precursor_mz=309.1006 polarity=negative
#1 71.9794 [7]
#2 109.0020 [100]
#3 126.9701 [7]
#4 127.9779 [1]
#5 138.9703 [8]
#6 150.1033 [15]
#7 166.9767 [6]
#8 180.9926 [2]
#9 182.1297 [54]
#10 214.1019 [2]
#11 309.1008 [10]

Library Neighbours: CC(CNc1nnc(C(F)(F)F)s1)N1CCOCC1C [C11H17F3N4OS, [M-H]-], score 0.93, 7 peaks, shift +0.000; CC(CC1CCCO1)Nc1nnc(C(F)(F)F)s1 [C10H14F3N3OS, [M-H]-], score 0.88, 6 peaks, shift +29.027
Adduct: [M-H]-
Neutral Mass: 310.1075
Candidate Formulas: C11H17F3N4OS (+1.2 ppm), C16H14F4N2 (-4.6 ppm), C13H15F5N2O (-8.3 ppm); 45 CHNOPSFCl formulas within 10 ppm
Formula: C11H17F3N4OS
Precursor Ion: C11H16F3N4OS-
Smiles: COCC1(CNc2nnc(C(F)(F)F)s2)CCNCC1
Name: N-{[4-(methoxymethyl)piperidin-4-yl]methyl}-5-(trifluoromethyl)-1,3,4-thiadiazol-2-amine
Instrument: Bruker timsTOF Pro 2
Collision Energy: 40 eV
Ccs: 169.3
